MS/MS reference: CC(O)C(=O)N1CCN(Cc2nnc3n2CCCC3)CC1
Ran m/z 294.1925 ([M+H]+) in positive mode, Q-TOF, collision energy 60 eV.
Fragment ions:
strong (>30%): 70.0661 99.0923
medium (5-30%): 82.0662 83.0611 84.0689 97.0765 98.0604 98.0835 116.0712 124.0876 136.0875 142.0868 171.1131
weak (<5%): 72.0454 125.1077
Collision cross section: 168.0
